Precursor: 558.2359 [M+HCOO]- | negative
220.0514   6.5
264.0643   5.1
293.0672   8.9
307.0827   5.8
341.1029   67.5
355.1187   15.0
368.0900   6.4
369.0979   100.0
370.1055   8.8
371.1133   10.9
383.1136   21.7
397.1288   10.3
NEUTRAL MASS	513.2376
CANDIDATE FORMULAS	C29H31N5O4 (+0.2 ppm), C21H32F5N5O4 (+0.5 ppm), C21H36Cl2F3N7 (+3.0 ppm), C20H36F5NO8 (+3.1 ppm), C17H35N7O11 (-3.4 ppm); 118 CHNOPSFCl formulas within 5 ppm
FORMULA	C29H31N5O4
CLASS	Benzene and substituted derivatives / Anilides
SMILES	c1cc(Nc2ncnc3cc(OCCCN4CCOCC4)c(OC)cc23)ccc1NC(=O)c1ccccc1
INSTRUMENT	Orbitrap ID-X
COLLISION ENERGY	60% (normalized)
